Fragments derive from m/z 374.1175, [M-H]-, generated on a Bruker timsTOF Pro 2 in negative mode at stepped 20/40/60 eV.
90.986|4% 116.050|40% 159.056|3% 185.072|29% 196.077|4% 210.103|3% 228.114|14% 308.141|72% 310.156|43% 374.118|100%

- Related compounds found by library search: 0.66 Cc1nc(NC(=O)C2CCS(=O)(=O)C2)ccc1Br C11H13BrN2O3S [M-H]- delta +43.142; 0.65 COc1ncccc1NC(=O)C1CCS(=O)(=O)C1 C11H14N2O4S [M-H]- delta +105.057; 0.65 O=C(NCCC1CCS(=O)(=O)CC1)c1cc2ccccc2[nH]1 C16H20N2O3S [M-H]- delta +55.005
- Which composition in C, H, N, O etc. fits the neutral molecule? C18H21N3O4S
- Sum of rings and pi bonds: 10
- Compound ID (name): 3-[4-(1H-indole-2-carbonyl)piperazine-1-carbonyl]-1lambda6-thiolane-1,1-dione
- Identify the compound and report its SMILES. O=C(c1cc2ccccc2[nH]1)N1CCN(C(=O)C2CCS(=O)(=O)C2)CC1
